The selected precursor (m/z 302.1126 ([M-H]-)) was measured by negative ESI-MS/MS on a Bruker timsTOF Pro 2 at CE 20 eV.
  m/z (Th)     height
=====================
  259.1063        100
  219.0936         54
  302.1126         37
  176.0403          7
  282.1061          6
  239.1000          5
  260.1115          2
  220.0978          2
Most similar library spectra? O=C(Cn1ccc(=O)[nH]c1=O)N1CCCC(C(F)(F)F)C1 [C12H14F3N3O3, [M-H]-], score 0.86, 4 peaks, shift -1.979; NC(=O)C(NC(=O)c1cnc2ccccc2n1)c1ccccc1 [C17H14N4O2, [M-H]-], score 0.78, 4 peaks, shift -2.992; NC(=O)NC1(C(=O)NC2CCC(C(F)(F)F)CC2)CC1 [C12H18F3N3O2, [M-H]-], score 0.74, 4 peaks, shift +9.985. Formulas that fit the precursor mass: C9H22ClN3O6 (+0.5 ppm), C13H16F3N3O2 (+1.4 ppm), C9H18N7O3P (-3.3 ppm), C13H22ClN3OS (+8.8 ppm); 32 CHNOPSFCl formulas within 10 ppm. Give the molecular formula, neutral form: C13H16F3N3O2. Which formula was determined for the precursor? C13H15F3N3O2-. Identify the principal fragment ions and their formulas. 282.1061 C13H14F2N3O2-, 259.1063 C12H14F3N2O-, 219.0936 C12H12FN2O-. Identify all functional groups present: amide; urea; benzene ring; trifluoromethyl. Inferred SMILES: CCCN(CC(F)(F)F)C(=O)c1cccc(NC(N)=O)c1.
